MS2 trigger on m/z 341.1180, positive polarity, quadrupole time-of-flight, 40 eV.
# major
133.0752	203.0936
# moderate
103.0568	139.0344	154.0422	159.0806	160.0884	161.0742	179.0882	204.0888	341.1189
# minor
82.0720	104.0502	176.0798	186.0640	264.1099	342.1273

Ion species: [M+H]+
Base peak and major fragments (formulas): 203.0936 C10H11N4O+, 154.0422 C8H9ClN+, 103.0568 C8H7+
Going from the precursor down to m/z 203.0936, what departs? C8H7Cl
What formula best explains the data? C18H17ClN4O
Structure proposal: c1(Cl)ccccc1C(C)NC(=O)c1ccc(-n2cncn2)c(C)c1
